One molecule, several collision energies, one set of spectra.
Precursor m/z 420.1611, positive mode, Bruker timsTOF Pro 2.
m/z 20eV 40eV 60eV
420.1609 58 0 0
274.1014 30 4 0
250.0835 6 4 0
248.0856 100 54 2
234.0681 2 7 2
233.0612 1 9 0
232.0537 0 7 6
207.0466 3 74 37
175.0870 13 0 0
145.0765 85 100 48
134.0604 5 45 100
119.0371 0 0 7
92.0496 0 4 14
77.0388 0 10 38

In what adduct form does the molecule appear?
[M+H]+
Top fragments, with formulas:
274.1014 C14H16N3OS+; 248.0856 C12H14N3OS+; 77.0388 C6H5+
Which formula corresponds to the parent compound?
C21H21N7OS
Candidate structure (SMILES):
c1(-c2nnc(SC(C)c3nnnn3-c3ccccc3)n2CC=C)ccc(OC)cc1
